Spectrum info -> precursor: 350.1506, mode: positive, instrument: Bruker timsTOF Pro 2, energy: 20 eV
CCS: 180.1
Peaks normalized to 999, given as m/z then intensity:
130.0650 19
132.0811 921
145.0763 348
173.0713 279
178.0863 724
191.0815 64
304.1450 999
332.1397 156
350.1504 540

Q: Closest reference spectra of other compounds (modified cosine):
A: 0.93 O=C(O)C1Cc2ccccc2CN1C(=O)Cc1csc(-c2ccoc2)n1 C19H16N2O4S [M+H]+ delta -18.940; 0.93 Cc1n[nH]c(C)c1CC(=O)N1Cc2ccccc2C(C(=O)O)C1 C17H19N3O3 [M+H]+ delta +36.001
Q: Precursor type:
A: [M+H]+
Q: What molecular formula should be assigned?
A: C20H19N3O3
Q: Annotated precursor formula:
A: C20H20N3O3+
Q: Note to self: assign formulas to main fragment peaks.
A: 304.1450 C19H18N3O+, 178.0863 C10H12NO2+, 132.0811 C9H10N+
Q: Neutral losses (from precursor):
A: CH2O2 (formic acid (or H2O + CO)) to 304.1450
Q: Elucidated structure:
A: Cn1nc(CC(=O)N2Cc3ccccc3CC2C(=O)O)c2ccccc21
